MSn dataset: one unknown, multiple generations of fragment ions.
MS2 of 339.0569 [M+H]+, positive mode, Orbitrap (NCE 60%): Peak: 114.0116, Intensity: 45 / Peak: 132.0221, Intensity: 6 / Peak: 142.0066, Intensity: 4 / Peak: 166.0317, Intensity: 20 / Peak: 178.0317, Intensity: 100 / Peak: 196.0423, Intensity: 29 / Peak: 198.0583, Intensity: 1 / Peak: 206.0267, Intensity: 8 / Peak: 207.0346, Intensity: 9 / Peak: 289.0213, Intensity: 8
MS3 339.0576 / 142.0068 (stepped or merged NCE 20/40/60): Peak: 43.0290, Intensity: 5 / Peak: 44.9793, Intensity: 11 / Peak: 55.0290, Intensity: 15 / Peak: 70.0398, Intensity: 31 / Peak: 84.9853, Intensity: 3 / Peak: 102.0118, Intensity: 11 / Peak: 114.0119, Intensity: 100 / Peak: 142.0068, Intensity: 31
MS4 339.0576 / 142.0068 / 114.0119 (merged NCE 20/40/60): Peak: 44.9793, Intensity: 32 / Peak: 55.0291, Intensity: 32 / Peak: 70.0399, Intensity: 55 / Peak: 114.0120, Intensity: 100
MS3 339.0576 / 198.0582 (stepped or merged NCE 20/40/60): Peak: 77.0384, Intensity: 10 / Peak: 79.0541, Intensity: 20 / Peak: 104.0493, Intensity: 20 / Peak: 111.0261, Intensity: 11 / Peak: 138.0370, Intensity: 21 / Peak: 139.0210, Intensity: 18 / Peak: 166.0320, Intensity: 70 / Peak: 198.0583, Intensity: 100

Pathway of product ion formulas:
C13H15N4O3S2+, minus C9H11NO2S gives C4H4N3OS+, minus CO gives C3H4N3S+
C13H15N4O3S2+, minus C4H3N3OS gives C9H12NO2S+
FORMULA: C13H14N4O3S2
SMILES: c1(NC(=O)CSc2ncn[nH]2)sc2c(c1C(=O)OC)CCC2
NAME: methyl 2-{[(1H-1,2,4-triazol-3-ylsulfanyl)acetyl]amino}-5,6-dihydro-4H-cyclopenta[b]thiophene-3-carboxylate
